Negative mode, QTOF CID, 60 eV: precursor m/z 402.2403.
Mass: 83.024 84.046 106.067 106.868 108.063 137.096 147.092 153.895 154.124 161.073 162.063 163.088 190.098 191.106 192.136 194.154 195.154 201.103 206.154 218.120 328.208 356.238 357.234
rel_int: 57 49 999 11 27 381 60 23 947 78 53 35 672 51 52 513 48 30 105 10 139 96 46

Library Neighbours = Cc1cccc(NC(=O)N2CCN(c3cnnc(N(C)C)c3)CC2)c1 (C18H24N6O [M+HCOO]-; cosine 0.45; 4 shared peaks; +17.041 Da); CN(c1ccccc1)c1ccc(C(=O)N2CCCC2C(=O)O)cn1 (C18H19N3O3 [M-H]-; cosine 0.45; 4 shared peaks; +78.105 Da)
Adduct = [M+HCOO]-
Neutral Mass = 357.2416
Candidate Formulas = C21H31N3O2 (+1.3 ppm), C18H32F5N (-9.5 ppm), C26H31N (-9.9 ppm); 23 CHNOPSFCl formulas within 10 ppm
Formula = C21H31N3O2
Fragments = 194.154 C12H20NO-; 190.098 C10H12N3O-; 154.124 C9H16NO-; 137.096 C9H13O-; 106.067 C7H8N-
Smiles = CCc1cncc(C(=O)N2CCC(NC(=O)CC3CCCC(C)C3)C2)c1
